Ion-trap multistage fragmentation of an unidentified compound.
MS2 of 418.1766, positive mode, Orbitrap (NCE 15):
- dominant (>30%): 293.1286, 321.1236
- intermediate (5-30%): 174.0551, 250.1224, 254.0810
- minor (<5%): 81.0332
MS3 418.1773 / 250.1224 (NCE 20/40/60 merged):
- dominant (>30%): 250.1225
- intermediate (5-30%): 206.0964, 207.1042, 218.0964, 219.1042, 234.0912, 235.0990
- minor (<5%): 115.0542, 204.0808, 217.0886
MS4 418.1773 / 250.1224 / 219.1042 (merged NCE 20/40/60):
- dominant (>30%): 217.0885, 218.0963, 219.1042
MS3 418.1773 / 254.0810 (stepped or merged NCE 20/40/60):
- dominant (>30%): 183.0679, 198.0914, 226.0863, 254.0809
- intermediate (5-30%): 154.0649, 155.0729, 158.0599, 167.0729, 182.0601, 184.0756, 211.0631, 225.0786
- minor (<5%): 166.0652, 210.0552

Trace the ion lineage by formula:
C24H24N3O4+, minus C9H12N2O gives C15H12NO3+
{"adduct": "[M+H]+", "formula": "C24H23N3O4", "smiles": "COc1ccc2cc(C(=O)NC(Cc3ccccc3)C(=O)NCc3ccco3)[nH]c2c1"}
